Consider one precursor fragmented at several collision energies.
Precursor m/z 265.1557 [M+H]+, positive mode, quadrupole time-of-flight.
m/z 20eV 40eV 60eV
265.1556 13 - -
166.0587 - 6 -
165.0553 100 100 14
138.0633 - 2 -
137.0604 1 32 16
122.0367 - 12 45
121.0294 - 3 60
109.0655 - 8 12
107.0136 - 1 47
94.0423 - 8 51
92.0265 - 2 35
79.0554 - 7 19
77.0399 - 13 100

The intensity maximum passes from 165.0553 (C9H9O3+) at low energy to 77.0399 (C6H5+) at high energy.
Give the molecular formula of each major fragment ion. 165.0553 C9H9O3+, 137.0604 C8H9O2+, 122.0367 C7H6O2+, 121.0294 C7H5O2+, 109.0655 C7H9O+, 94.0423 C6H6O+, 92.0265 C6H4O+, 79.0554 C6H7+
Composition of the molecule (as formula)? C14H20N2O3
Candidate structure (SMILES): COc1ccc(C(=O)N2CCC(CN)C2)cc1OC
